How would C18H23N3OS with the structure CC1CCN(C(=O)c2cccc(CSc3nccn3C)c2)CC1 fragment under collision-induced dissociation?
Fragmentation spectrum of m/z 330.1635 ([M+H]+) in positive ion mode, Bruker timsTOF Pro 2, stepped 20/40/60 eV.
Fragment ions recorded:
strong (>30%): 91.0543 [C7H7+] 119.0496 [C8H7O+] 330.1642 [C18H24N3OS+]
medium (5-30%): 90.0464 [C7H6+] 118.0417 149.0060 [C8H5OS+] 216.1389 [C14H18NO+] 231.0593 [C12H11N2OS+]
weak (<5%): 65.0387 [C5H5+] 109.0399 121.0111 [C7H5S+] 203.0645 [C11H11N2S+] 217.1453 [C14H19NO+]
Ion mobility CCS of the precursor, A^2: 176.8
